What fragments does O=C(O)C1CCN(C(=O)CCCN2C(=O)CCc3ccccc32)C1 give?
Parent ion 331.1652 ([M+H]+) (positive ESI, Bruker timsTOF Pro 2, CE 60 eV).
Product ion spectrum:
70.0655/117[C4H8N+] 91.0552/51[C7H7+] 98.0605/109[C5H8NO+] 106.0659/70[C7H8N+] 115.0558/44[C9H7+] 117.0577/163[C8H7N+] 118.0663/100[C8H8N+] 130.0663/184[C9H8N+] 131.0724/100 132.0819/1000[C9H10N+] 142.0507/43[C6H8NO3+] 144.0819/54[C10H10N+] 146.0971/64[C10H12N+] 148.0765/68[C9H10NO+] 160.0759/128[C10H10NO+] 168.0805/39[C12H10N+] 170.0975/626[C12H12N+] 174.0922/158[C11H12NO+] 184.0973/133[C9H14NO3+] 188.1083/126[C12H14NO+]
CCS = 177.8
